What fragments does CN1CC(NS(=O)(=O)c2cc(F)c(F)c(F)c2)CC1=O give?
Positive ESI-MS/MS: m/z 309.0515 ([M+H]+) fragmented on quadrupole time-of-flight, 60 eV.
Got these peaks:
68.049:79 69.035:46 70.065:384 72.068:109 75.024:105 76.030:82 76.033:60 81.014:412 98.060:999 131.011:804 159.018:203
